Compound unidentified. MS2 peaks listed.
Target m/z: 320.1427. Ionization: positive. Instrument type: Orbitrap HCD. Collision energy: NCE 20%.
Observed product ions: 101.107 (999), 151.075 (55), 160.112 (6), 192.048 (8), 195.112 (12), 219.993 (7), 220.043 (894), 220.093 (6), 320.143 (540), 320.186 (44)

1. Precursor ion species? [M+H]+
2. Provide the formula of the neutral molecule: C16H21N3O2S
3. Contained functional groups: amide, lactam, tertiary amine, thioether, benzene ring, piperazine
4. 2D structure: CN1CCN(C(=O)CC2CSc3ccccc3NC2=O)CC1
